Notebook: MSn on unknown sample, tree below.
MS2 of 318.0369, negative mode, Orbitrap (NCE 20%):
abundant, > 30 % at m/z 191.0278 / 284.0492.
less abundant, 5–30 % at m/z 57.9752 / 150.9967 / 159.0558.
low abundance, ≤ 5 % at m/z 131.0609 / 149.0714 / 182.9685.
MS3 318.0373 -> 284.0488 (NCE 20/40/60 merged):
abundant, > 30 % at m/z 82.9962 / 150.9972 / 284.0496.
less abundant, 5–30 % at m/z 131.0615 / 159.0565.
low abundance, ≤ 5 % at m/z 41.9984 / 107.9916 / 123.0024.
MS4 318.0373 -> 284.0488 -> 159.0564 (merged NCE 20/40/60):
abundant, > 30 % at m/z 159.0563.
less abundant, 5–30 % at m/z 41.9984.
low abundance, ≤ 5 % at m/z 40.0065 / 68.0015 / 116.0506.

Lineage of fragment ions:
C14H12N3O2S2- -(H2S)-> C14H10N3O2S-
What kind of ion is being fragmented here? [M-H]-. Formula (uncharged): C14H13N3O2S2. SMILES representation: Cc1cccc(C(=O)NNC(=S)NC(=O)c2cccs2)c1. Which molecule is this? N-{[2-(3-methylbenzoyl)hydrazino]carbothioyl}thiophene-2-carboxamide.
